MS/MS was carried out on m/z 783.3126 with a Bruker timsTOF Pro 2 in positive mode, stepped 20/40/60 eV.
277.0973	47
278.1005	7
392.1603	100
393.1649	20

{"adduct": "[2M+H]+", "formula": "C22H21N3O4", "groups": "carboxylic acid; amide; methoxy; benzene ring; pyrrolidine; pyrazole", "smiles": "COc1ccc(-c2nn(-c3ccccc3)cc2C(=O)N2CCC(C(=O)O)C2)cc1"}
